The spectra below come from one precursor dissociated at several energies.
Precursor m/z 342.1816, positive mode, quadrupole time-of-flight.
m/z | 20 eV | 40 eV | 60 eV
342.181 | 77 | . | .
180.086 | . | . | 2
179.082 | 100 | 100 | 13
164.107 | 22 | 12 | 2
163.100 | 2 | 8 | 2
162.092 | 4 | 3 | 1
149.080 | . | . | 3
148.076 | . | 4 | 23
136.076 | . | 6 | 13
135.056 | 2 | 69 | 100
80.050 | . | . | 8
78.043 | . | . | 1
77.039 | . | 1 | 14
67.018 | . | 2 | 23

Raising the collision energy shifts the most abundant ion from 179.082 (C9H11N2O2+) to 135.056 (C7H7N2O+).
Adduct	[M+H]+
Fragments	179.082 C9H11N2O2+; 164.107 C10H14NO+; 148.076 C9H10NO+; 136.076 C8H10NO+; 135.056 C7H7N2O+; 77.039 C6H5+; 67.018 C4H3O+
Formula	C19H23N3O3
Smiles	COc1ccc2c(c1)CCCN2C(=O)c1n[nH]c2c1CC(C)OC2C
